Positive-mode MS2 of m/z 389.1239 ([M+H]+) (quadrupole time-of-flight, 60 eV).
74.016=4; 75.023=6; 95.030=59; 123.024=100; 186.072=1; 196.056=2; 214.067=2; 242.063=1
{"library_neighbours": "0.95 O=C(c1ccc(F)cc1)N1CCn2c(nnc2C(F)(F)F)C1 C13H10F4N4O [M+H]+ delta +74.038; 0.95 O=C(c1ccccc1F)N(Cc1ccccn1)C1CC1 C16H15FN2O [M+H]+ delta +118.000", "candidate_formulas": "C12H25ClN4O6S (-4.4 ppm), C17H25Cl2F3O2 (-4.5 ppm), C19H15F3N4O2 (+4.9 ppm), C11H14F6N8O (-7.4 ppm), C13H25O11P (+8.2 ppm); 153 CHNOPSFCl formulas within 10 ppm", "formula": "C19H15F3N4O2", "fragments": "123.024 C7H4FO+, 95.030 C6H4F+, 75.023 C6H3+", "smiles": "Cc1[nH]nc(C(F)F)c1NC(=O)c1cccc(NC(=O)c2ccc(F)cc2)c1", "name": "N-[3-(difluoromethyl)-5-methyl-1H-pyrazol-4-yl]-3-(4-fluorobenzamido)benzamide"}
